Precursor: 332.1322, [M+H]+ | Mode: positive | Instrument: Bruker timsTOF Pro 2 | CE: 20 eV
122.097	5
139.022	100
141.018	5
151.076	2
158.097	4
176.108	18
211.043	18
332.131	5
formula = C18H21NO3S
smiles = CCc1ccccc1NC(=O)CCS(=O)(=O)c1ccc(C)cc1
